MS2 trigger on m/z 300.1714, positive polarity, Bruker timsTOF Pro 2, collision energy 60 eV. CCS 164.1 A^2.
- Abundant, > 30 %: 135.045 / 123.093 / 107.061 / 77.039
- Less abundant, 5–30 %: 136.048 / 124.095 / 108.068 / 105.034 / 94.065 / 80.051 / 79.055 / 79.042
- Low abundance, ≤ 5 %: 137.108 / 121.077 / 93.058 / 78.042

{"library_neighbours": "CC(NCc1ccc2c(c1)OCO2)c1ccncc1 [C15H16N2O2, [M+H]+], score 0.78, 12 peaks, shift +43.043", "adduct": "[M+H]+", "candidate_formulas": "C10H21N9S (+0.2 ppm), C17H21N3O2 (+2.5 ppm), C16H26ClNO2 (-3.6 ppm); 22 CHNOPSFCl formulas within 10 ppm", "formula": "C17H21N3O2", "fragments": "135.045 C8H7O2+; 123.093 C7H11N2+; 107.061 C6H7N2+; 105.034 C7H5O+; 80.051 C5H6N+; 79.055 C6H7+; 79.042 C5H5N+; 77.039 C6H5+", "diagnostic_ions": "135.045 = methylenedioxybenzyl or methoxybenzoyl, 77.039 = phenyl", "rdbe": "9", "smiles": "CN(Cc1ccc2c(c1)OCO2)Cc1cnccc1N(C)C"}
